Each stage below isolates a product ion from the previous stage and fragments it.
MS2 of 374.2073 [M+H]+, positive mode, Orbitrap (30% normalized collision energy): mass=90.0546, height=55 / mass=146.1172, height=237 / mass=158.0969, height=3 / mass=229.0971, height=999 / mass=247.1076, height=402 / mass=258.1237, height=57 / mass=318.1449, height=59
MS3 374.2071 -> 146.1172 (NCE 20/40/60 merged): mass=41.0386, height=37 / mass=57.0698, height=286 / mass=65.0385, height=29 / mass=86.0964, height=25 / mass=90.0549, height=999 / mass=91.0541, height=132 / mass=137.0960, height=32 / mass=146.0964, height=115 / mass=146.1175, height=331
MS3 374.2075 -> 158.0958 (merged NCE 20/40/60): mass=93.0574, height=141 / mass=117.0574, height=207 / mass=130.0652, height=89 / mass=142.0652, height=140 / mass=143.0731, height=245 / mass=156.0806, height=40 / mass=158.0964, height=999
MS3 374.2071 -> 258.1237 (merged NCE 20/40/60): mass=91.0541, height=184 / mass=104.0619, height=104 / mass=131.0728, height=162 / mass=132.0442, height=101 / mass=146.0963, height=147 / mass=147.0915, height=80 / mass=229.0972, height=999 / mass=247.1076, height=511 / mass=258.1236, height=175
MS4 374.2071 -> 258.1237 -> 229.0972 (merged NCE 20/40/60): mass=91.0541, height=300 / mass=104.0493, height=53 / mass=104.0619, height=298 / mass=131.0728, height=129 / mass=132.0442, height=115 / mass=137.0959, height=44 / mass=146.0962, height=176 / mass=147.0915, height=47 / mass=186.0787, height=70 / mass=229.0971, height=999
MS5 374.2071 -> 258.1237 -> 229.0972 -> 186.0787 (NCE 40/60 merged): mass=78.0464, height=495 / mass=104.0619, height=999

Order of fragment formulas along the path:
C20H28N3O4+ -(C13H12N2O2)-> C7H16NO2+
C20H28N3O4+ -(C6H12O2)-> C14H16N3O2+ -(CH3N)-> C13H13N2O2+ -(C2H3O)-> C11H10N2O+
1. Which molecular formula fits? C20H27N3O4
2. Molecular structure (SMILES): CCC(C)N(CC(=O)OC)C(=O)c1nn(-c2ccc(C(C)C)cc2)cc1O
